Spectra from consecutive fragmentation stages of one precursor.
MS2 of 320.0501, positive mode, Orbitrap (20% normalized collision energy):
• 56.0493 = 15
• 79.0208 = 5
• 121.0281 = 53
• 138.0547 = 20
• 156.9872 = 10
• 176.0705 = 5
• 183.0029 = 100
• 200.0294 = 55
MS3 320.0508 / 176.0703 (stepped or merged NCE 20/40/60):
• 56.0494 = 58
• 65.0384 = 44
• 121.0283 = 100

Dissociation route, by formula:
C16H15ClNO2S+, minus C6H5ClS gives C10H10NO2+
{"adduct": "[M+H]+", "formula": "C16H14ClNO2S", "name": "2-{2-[(4-chlorophenyl)sulfanyl]ethyl}-2,3-dihydro-4H-1,3-benzoxazin-4-one", "smiles": "O=C1NC(CCSc2ccc(Cl)cc2)Oc2ccccc21"}
